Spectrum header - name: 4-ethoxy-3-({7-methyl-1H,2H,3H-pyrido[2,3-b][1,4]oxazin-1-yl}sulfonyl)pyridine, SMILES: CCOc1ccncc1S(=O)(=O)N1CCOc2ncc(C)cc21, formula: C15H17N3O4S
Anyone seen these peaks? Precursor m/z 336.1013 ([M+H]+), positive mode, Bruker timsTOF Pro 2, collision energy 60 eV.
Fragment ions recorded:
strong (>30%): 109.052 80.050 149.071 94.065 123.068 108.045 122.060
medium (5-30%): 135.055 121.076
CCS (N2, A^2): 172.0
